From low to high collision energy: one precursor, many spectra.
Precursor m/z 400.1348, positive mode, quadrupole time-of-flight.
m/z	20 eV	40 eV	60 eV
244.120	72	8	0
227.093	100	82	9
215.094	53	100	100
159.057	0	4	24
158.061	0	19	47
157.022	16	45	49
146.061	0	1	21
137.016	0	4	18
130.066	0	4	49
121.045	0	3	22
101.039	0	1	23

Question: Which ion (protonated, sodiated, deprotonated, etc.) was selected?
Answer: [M+H]+
Question: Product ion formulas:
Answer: 244.120 C12H14N5O+; 227.093 C12H11N4O+; 157.022 C8H7ClF+; 130.066 C9H8N+; 121.045 C8H6F+; 101.039 C8H5+
Question: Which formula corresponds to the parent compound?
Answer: C20H19ClFN5O
Question: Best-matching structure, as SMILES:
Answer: Cc1ccc2c(c1)c(=O)n(C)c1nnc(CNC(C)c3ccc(F)cc3Cl)n21
Question: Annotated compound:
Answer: 1-({[1-(2-chloro-4-fluorophenyl)ethyl]amino}methyl)-4,7-dimethyl-4H,5H-[1,2,4]triazolo[4,3-a]quinazolin-5-one
